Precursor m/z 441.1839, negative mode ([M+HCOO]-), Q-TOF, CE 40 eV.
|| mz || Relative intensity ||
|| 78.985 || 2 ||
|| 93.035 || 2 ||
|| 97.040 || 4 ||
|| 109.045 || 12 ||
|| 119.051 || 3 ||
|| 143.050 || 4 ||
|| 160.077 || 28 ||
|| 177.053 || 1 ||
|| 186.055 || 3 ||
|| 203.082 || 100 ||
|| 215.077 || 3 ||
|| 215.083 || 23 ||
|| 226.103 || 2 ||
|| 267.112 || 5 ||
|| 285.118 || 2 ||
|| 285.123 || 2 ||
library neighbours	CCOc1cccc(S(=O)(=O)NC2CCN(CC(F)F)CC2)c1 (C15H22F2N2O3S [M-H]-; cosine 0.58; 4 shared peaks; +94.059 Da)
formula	C23H25FN2O3
fragments	203.082 C11H11N2O2-, 160.077 C10H10NO-, 109.045 C7H6F-
smiles	CC(NC(=O)N1CCC(O)(Cc2ccc(F)cc2)CC1)c1cc2ccccc2o1
name	N-[(1R)-1-(1-benzofuran-2-yl)ethyl]-4-[(4-fluorophenyl)methyl]-4-hydroxypiperidine-1-carboxamide
